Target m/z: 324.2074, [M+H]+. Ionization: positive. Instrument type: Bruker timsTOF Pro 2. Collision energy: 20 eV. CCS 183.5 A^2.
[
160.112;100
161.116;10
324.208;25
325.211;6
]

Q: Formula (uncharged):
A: C20H25N3O
Q: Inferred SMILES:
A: Cc1cncc(CNC(=O)CCN2c3ccccc3CCC2C)c1
